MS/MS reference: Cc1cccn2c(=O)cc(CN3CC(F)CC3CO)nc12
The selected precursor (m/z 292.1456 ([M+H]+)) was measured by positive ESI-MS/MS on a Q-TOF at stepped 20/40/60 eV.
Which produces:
#mz, RA
92.0502, 15
118.0641, 2
119.0610, 16
132.0825, 8
133.0780, 2
145.0766, 42
147.0913, 3
161.0716, 7
173.0714, 100
184.0781, 3
274.1355, 4
292.1465, 74
